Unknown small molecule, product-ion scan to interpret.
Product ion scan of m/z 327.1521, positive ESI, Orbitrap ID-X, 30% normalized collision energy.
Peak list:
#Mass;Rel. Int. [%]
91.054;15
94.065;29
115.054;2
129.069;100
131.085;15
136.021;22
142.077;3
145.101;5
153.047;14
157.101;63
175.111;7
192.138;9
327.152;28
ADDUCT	[M+H]+
FORMULA	C19H22N2OS
SMILES	S=C(NCC1(c2ccccc2)CCOCC1)Nc1ccccc1
